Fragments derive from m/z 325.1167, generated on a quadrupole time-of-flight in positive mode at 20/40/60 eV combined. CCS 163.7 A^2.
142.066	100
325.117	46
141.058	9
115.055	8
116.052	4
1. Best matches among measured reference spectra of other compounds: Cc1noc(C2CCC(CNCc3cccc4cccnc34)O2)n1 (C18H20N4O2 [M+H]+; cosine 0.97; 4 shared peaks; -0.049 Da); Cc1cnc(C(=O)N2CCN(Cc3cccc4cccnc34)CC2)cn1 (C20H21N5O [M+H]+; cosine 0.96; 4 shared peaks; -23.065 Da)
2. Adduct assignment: [M+H]+
3. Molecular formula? C16H15F3N2O2
4. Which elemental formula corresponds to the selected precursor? C16H16F3N2O2+
5. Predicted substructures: carboxylic acid; tertiary amine; benzene ring; pyridine; pyrrolidine; trifluoromethyl
6. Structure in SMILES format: O=C(O)C1CN(Cc2cccc3cccnc23)CC1C(F)(F)F
7. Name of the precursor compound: (3S,4S)-1-[(quinolin-8-yl)methyl]-4-(trifluoromethyl)pyrrolidine-3-carboxylic acid
